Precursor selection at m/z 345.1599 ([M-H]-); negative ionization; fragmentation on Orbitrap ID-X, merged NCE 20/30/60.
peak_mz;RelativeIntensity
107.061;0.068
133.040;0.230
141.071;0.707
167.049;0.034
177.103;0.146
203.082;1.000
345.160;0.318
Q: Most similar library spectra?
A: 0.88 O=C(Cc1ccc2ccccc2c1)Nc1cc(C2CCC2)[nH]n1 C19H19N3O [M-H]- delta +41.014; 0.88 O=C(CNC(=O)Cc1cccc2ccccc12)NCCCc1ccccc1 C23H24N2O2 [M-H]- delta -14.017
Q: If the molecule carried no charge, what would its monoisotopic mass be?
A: 346.1681
Q: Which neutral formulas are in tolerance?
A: C17H22F4N2O (+1.0 ppm), C22H22N2O2 (-2.7 ppm), C16H27ClF4O (-4.3 ppm); 26 CHNOPSFCl formulas within 5 ppm
Q: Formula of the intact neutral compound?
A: C22H22N2O2
Q: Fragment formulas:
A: 203.082 C11H11N2O2-, 177.103 C10H13N2O-, 141.071 C11H9-, 133.040 C7H5N2O-, 107.061 C6H7N2-
Q: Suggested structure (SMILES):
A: CC(C)C(=O)Nc1cccc(NC(=O)Cc2cccc3ccccc23)c1
